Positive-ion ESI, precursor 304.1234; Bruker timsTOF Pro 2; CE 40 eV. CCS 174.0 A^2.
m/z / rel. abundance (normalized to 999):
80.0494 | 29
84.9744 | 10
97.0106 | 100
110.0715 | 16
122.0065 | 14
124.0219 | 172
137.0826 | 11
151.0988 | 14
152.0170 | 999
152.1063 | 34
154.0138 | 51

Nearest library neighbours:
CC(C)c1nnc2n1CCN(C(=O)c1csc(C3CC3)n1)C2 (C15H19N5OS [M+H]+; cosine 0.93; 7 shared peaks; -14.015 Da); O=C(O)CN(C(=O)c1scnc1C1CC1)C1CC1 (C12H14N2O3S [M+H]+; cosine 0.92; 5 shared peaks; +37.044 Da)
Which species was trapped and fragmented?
[M+H]+
From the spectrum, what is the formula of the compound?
C14H17N5OS
What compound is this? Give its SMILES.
CCc1nnc2n1CCN(C(=O)c1csc(C3CC3)n1)C2
